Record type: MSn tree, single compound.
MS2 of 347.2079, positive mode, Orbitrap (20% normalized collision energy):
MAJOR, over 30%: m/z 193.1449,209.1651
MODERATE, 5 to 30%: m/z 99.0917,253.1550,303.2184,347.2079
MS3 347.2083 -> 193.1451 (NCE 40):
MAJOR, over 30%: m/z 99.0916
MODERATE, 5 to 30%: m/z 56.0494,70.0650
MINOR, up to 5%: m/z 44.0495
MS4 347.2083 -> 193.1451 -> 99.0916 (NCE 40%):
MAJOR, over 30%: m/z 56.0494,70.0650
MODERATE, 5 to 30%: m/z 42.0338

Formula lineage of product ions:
C18H27N4O3+ -(C8H10O3)-> C10H17N4+ -(C5H6N2)-> C5H11N2+
What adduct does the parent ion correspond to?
[M+H]+
Give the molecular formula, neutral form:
C18H26N4O3
Tentative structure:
C1CN(CCc2cnccn2)CCN1C(=O)C(C(=O)O)C1CCCC1
